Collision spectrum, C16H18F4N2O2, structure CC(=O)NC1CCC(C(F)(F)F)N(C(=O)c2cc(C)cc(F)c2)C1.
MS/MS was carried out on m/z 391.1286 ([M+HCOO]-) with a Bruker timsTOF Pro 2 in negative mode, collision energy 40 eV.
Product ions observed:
Mz = [152.0526, 163.0444, 187.0374, 214.0683, 216.0826, 226.0657, 233.0456, 243.0934, 246.0743, 263.0995, 266.0802, 277.1164, 285.1053, 305.1108, 325.1158, 345.1235];
height = [23, 10, 28, 11, 10, 10, 44, 100, 23, 32, 9, 24, 70, 78, 15, 73];
CCS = 182.2
